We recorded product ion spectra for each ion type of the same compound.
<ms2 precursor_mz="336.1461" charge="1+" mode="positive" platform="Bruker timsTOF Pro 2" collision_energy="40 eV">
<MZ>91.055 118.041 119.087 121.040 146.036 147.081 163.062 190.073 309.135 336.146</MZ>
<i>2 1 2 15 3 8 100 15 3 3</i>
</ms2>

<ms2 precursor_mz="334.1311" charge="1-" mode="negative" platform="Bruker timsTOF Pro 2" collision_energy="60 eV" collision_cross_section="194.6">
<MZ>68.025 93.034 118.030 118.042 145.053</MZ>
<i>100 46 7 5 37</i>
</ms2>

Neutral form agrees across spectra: 335.1388 from 336.1461 as [M+H]+, 335.1384 from 334.1311 as [M-H]-.
FORMULA	C18H17N5O2
FRAGMENTS	from the [M-H]- precursor, 145.053 C7H5N4-, 118.030 C7H4NO-, 93.034 C6H5O-, 68.025 C2H2N3-
SMILES	O=C(NC1CCCOc2ccccc21)c1ccnc(-n2cncn2)c1
